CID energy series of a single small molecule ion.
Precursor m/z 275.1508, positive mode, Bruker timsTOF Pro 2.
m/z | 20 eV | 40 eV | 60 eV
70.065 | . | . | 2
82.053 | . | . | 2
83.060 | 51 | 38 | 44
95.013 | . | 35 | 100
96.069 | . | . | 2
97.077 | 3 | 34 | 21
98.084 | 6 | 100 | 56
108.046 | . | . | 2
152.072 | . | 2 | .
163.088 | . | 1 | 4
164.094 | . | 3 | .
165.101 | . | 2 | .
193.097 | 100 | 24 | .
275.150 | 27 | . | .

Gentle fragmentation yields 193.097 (C10H13N2O2+) as the main ion, while stronger fragmentation makes 95.013 (C5H3O2+) the main ion.
Question: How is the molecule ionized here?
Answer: [M+H]+
Question: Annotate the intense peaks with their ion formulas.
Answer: 193.097 C10H13N2O2+; 98.084 C5H10N2+; 97.077 C5H9N2+; 95.013 C5H3O2+; 83.060 C4H7N2+
Question: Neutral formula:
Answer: C14H18N4O2
Question: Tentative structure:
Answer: CN1CCN(C(=O)c2ccco2)CC1c1nccn1C
Question: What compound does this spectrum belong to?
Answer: 4-(furan-2-carbonyl)-1-methyl-2-(1-methyl-1H-imidazol-2-yl)piperazine
